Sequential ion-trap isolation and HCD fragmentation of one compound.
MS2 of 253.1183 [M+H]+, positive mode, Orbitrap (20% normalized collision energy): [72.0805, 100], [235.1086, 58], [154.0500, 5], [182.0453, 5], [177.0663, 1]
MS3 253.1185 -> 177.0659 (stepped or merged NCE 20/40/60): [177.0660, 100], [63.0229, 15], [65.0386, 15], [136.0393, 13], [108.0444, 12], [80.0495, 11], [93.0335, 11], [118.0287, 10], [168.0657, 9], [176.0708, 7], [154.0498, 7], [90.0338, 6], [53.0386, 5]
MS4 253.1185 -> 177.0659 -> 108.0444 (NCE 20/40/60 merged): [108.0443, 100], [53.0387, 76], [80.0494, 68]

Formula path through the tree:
C12H17N2O4+ -(C3H8O2)-> C9H9N2O2+ -(C3H3NO)-> C6H6NO+
Q: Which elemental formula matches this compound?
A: C12H16N2O4
Q: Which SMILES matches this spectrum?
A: C(C)(O)CN(C)C(=O)c1ccc(C(=O)O)c(C)n1
